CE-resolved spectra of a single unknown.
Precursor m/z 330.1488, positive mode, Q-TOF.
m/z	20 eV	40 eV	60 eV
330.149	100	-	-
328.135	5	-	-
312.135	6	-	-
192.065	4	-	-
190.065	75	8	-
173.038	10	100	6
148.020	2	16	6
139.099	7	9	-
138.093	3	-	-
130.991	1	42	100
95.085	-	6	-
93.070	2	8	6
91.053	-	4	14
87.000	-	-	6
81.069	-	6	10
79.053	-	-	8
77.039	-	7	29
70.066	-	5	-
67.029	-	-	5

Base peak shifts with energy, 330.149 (C14H24N3O4S+) first, then 130.991 (C3H3N2O2S+) at the top of the ramp.
- In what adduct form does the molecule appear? [M+H]+
- So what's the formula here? C14H23N3O4S
- Candidate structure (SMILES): CC(C)n1cnc(S(=O)(=O)NC2CC(O)C23CCOCC3)c1
- Best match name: N-[(1R,3R)-3-hydroxy-7-oxaspiro[3.5]nonan-1-yl]-1-(propan-2-yl)-1H-imidazole-4-sulfonamide
